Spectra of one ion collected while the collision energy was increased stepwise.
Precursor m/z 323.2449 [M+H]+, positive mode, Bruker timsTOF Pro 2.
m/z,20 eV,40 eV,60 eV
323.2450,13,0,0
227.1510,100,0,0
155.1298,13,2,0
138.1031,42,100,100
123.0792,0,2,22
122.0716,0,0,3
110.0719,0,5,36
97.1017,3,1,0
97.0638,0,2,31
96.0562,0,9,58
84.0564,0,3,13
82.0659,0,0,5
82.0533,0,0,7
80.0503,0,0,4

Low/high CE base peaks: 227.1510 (C10H19N4O2+) / 138.1031 (C7H12N3+).
- Annotate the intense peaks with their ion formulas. 227.1510 C10H19N4O2+; 155.1298 C7H15N4+; 138.1031 C7H12N3+; 123.0792 C8H11O+; 97.0638 C6H9O+; 96.0562 C4H6N3+; 84.0564 C3H6N3+
- Anyone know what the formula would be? C17H30N4O2
- Annotated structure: Cc1nnc(C(NC(=O)C(C)OC2CCCCCC2)C(C)C)[nH]1
